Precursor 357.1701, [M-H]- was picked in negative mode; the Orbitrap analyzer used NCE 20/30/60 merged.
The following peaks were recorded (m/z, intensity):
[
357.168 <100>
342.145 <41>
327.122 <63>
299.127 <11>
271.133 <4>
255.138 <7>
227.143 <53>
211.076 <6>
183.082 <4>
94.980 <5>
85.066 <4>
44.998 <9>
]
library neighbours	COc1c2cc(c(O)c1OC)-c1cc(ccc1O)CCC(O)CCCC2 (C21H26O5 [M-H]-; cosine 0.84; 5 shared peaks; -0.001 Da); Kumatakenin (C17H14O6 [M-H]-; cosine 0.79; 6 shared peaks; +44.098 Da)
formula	C21H26O5
fragments	342.145 C20H22O5-, 327.122 C19H19O5-, 299.127 C18H19O4-
neutral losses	CH3 (a methyl radical) to 342.145
smiles	C1(O)CCCCc2cc(c(OC)c(OC)c2O)-c2cc(ccc2O)CC1
name	Myricanol
main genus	Morella
